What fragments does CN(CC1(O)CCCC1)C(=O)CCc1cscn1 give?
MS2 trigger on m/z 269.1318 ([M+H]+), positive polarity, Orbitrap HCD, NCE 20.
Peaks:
112.112 <8>[C7H14N+] 140.016 <100>[C6H6NOS+] 251.121 <40>[C13H19N2OS+] 269.132 <6>[C13H21N2O2S+]
